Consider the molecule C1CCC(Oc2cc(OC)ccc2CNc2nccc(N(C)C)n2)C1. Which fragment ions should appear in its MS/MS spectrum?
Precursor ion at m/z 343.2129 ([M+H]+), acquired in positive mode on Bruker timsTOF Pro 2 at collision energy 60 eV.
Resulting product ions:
77.0394 16 C6H5+
79.0549 15 C6H7+
93.0454 10 C5H5N2+
94.0424 14
109.0654 43 C7H9O+
122.0719 17 C6H8N3+
137.0602 100 C8H9O2+
151.0983 23 C7H11N4+
